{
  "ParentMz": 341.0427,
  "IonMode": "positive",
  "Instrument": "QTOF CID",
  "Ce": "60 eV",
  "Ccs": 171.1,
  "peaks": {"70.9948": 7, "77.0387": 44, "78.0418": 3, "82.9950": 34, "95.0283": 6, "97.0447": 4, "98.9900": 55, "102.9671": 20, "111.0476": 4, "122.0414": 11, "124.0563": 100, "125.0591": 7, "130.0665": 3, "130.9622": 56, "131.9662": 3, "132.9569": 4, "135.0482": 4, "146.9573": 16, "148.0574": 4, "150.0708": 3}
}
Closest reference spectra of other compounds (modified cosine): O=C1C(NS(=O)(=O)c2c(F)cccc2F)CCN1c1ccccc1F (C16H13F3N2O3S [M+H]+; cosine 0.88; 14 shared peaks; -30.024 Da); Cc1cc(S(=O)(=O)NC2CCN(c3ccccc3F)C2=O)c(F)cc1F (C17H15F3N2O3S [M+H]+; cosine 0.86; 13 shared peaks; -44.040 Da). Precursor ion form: [M+H]+. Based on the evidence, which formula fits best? C14H13FN2O3S2. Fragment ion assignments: 130.9622 C4H3OS2+; 124.0563 C7H7FN+; 77.0387 C6H5+. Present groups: lactam; sulfonamide; benzene ring; thiophene; aryl fluoride. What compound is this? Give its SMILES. c1cccc(F)c1N1CCC(NS(=O)(=O)c2cccs2)C1=O.
